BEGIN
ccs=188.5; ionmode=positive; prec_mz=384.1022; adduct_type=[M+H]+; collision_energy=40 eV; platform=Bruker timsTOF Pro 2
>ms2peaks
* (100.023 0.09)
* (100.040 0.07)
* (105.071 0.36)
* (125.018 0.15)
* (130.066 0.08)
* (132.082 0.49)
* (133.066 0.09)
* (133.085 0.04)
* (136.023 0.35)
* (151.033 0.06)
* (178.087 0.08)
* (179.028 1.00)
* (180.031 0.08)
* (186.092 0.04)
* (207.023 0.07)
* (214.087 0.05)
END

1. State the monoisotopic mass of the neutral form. 383.0940
2. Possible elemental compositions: C12H22F4NO4PS (+1.6 ppm), C19H17N3O4S (+2.5 ppm), C10H22N7O3PS2 (-3.6 ppm), C10H16F3N9S2 (+7.1 ppm), C10H18ClF4N5O4 (-8.9 ppm); 146 CHNOPSFCl formulas within 10 ppm
3. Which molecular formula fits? C19H17N3O4S
4. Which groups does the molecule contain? carboxylic acid, amide, benzene ring, thiophene
5. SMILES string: O=C(O)C1Cc2ccccc2CN1C(=O)CCc1nc(-c2ccsc2)no1
